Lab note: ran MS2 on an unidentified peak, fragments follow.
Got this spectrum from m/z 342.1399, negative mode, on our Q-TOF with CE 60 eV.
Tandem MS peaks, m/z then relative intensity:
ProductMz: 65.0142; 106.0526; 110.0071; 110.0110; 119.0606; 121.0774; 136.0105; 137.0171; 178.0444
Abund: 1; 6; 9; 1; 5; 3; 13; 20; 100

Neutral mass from [M-H]-: 342.1399 + 1.0073 = 343.1472 Da.
Formula: C17H21N5OS, +1.4 ppm, RDBE 10 (one of 50 candidates at 10 ppm).
Can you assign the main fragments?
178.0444 C8H8N3S-, loss of C9H12N2O
121.0774 C7H9N2-, loss of C10H11N3OS
119.0606 C7H7N2-, loss of C10H13N3OS
106.0526 C6H6N2-, loss of C11H14N3OS
Rough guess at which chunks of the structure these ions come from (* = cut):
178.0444 *Nc1nc(C)nc2scc(C)c12
Spectrum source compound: Cc1nc(NCC2CCOC2c2ccnn2C)c2c(C)csc2n1, C17H21N5OS.
Closely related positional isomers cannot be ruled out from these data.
